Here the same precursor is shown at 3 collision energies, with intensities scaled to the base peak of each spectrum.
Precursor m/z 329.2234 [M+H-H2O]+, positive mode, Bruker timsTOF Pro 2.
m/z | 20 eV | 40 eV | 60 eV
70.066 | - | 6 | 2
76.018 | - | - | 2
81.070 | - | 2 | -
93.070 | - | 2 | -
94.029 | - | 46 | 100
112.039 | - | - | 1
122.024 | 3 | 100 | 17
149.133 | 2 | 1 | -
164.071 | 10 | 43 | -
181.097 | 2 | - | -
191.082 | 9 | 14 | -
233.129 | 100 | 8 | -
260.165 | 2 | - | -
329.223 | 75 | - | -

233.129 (C13H17N2O2+) rules the low-energy spectrum, and 94.029 (C5H4NO+) rules the high-energy one.
- Interpreted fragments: 233.129 C13H17N2O2+; 191.082 C10H11N2O2+; 164.071 C9H10NO2+; 122.024 C6H4NO2+; 94.029 C5H4NO+
- Empirical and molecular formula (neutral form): C20H30N2O3
- Structure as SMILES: CC(C)Oc1ccc(C(=O)N2CCCC2C2CCCCC2(C)O)nc1
- Any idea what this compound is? 1-methyl-2-{1-[5-(propan-2-yloxy)pyridine-2-carbonyl]pyrrolidin-2-yl}cyclohexan-1-ol
